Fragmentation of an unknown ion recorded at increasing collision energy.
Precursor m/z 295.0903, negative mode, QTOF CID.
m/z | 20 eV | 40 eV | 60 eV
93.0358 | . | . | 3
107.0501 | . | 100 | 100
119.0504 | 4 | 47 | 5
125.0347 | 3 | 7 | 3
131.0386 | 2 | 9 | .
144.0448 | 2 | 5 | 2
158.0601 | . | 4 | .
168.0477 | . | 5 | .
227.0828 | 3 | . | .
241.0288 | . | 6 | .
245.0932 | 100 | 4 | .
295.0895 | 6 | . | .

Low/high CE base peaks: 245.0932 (C13H13N2O3-) / 107.0501 (C7H7O-).
{"adduct": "[M-H]-", "fragments": "245.0932 C13H13N2O3-, 119.0504 C8H7O-, 107.0501 C7H7O-", "formula": "C14H14F2N2O3", "smiles": "Cc1cc(C(=O)NCCc2ccccc2OC(F)F)on1"}
